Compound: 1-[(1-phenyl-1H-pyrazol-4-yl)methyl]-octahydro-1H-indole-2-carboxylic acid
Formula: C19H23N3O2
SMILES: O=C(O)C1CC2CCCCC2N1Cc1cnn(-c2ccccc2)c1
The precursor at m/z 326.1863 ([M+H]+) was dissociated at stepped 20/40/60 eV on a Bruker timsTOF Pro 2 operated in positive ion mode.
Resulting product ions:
77.0391 4 C6H5+
103.0548 3 C8H7+
117.0579 4 C8H7N+
128.0506 8 C9H6N+
130.0657 9 C9H8N+
142.0533 3 C9H6N2+
157.0764 100 C10H9N2+
326.1870 6 C19H24N3O2+
Collision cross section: 181.6
